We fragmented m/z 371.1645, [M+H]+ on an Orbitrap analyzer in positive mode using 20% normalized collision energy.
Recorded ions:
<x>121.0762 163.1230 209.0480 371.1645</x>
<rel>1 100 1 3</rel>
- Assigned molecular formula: C20H23ClN4O
- Fragment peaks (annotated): 163.1230 C10H15N2+
- What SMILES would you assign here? C1(NC(=O)Cc2c[nH]c3cccc(Cl)c23)CCCc2cn(C(C)C)nc21
- What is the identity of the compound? 2-(4-chloro-1H-indol-3-yl)-N-[2-(propan-2-yl)-4,5,6,7-tetrahydro-2H-indazol-7-yl]acetamide
